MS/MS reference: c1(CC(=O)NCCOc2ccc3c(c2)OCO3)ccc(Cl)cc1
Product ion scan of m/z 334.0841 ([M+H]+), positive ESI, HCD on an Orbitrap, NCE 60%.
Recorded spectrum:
strong (>30%): 125.0150 196.0524
medium (5-30%): 44.0493
weak (<5%): 144.0441
